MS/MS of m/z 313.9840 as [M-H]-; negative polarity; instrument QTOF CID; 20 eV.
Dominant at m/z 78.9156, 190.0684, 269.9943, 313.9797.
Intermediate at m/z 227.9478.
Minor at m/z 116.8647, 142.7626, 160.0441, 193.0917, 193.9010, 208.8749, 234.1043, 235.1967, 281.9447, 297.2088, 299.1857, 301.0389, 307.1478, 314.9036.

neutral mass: 314.9906
formula: C12H11BrFNO3
fragments: 269.9943 C11H10BrFNO-; 227.9478 C8H4BrFNO-; 190.0684 C11H9FNO-
smiles: O=C(O)C1CC1C(=O)NCc1ccc(Br)c(F)c1
name: 2-{[(4-bromo-3-fluorophenyl)methyl]carbamoyl}cyclopropane-1-carboxylic acid
